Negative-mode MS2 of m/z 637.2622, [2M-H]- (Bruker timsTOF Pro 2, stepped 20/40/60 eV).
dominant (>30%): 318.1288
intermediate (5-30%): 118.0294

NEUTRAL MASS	319.1354
FORMULA	C16H21N3O2S
PRECURSOR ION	C32H41N6O4S2-
SMILES	c1cc(-c2nnc(N3CCC(O)CC(C)(C)C3)s2)ccc1O
